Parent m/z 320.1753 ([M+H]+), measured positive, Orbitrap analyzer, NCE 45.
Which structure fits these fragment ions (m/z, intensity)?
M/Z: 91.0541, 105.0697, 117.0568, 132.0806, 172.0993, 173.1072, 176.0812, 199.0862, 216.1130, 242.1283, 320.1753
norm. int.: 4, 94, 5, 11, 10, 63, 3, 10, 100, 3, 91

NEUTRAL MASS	319.1685
PRECURSOR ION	C20H22N3O+
FRAGMENTS	216.1130 C12H14N3O+, 173.1072 C11H13N2+, 105.0697 C8H9+
FORMULA	C20H21N3O
SMILES	Cc1cc(C)n(-c2ccc(C(=O)NC(C)c3ccccc3)cc2)n1
